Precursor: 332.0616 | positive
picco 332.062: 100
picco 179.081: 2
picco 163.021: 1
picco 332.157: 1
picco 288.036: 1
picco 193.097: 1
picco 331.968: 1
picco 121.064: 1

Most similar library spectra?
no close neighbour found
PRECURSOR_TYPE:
[M+H]+
Which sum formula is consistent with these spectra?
C16H14ClN3OS
Ion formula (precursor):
C16H15ClN3OS+
What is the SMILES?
Clc1ccc(-c2csc3ncnc(N4CCOCC4)c23)cc1
Identify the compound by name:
4-[5-(4-chlorophenyl)thieno[2,3-d]pyrimidin-4-yl]morpholine
Instrument:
Orbitrap ID-X
Which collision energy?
NCE 20
